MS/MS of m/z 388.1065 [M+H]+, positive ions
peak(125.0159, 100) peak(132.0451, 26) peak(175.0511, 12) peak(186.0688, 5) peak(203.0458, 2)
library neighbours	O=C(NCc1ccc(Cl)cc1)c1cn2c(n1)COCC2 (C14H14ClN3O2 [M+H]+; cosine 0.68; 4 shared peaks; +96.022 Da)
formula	C19H18ClN3O4
groups	amide; alcohol; benzene ring; pyrimidine; aryl chloride
smiles	O=c1[nH]c(=O)c2ccccc2n1CC(=O)N(CCO)Cc1ccc(Cl)cc1
name	N-[(4-chlorophenyl)methyl]-2-(2,4-dioxo-1,2,3,4-tetrahydroquinazolin-1-yl)-N-(2-hydroxyethyl)acetamide
instrument	Bruker timsTOF Pro 2
collision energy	40 eV
ccs	189.6
